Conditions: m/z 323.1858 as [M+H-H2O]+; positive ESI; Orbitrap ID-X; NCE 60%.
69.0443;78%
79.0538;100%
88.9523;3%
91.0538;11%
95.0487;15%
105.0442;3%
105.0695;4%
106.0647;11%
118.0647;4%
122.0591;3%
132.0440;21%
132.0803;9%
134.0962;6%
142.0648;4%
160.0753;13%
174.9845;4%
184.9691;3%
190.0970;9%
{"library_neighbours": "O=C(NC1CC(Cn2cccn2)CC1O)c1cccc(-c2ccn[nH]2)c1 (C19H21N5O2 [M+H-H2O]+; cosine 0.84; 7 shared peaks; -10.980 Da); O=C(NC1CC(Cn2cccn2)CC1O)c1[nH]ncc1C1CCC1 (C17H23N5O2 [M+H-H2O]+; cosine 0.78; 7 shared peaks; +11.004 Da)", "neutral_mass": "340.1899", "formula": "C19H24N4O2", "smiles": "O=C(NC1CC(Cn2cccn2)CC1O)N1CCCc2ccccc21"}
